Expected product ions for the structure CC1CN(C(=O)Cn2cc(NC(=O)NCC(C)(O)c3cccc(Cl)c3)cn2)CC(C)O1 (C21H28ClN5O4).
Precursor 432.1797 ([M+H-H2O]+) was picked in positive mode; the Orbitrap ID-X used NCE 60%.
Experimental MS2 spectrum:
```
56.0496 (160)
69.0448 (218)
70.0652 (147)
96.0559 (142)
98.0967 (378)
115.0547 (441)
116.0625 (494)
122.0353 (726)
128.1076 (208)
130.0656 (966)
131.0691 (540)
132.0813 (124)
133.0888 (134)
150.0670 (84)
151.0316 (321)
168.0583 (1000)
182.0936 (285)
```
